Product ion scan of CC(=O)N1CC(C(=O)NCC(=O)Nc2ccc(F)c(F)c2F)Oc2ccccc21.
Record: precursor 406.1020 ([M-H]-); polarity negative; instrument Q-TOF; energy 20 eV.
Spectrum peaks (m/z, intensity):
117.0464|0.174
146.0223|0.113 [C6H3F3N-]
150.0561|0.137 [C8H8NO2-]
173.0725|0.094 [C10H9N2O-]
188.0330|0.080 [C8H5F3NO-]
215.0831|0.098 [C12H11N2O2-]
217.0621|0.102 [C11H9N2O3-]
233.0931|0.422 [C12H13N2O3-]
245.0541|0.064 [C10H8F3N2O2-]
255.0384|0.071 [C11H6F3N2O2-]
259.0734|0.099
344.0854|0.088 [C17H12F2N3O3-]
346.0822|0.174 [C19H12N3O4-]
364.0916|0.181 [C17H13F3N3O3-]
386.0956|0.078 [C19H14F2N3O4-]
406.1019|1.000 [C19H15F3N3O4-]
